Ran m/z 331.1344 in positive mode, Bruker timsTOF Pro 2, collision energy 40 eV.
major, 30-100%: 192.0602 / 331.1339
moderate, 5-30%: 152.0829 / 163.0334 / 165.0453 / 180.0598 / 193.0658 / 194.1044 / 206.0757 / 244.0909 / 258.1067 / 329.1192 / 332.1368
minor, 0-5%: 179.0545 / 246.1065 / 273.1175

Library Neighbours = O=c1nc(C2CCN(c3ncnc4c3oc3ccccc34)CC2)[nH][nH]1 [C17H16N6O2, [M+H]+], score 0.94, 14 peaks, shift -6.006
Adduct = [M+H]+
Formula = C15H18N6OS
Smiles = CCc1cc2c(N3CCC(c4nc(=O)[nH][nH]4)CC3)ncnc2s1
